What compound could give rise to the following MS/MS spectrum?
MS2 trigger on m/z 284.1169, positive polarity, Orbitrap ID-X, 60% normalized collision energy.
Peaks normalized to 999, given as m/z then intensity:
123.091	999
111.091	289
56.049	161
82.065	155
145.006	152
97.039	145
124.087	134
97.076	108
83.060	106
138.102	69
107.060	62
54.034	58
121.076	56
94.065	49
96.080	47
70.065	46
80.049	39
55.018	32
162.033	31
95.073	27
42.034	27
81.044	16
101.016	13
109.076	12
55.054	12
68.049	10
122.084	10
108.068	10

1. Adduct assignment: [M+H]+
2. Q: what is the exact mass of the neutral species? 283.1103
3. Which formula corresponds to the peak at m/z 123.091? C7H11N2+
4. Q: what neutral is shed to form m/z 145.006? C7H13N3
5. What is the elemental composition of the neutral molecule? C11H17N5O2S
6. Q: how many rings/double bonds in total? 6
7. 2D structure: Cc1nn(C)c(C)c1CNS(=O)(=O)c1ccnn1C
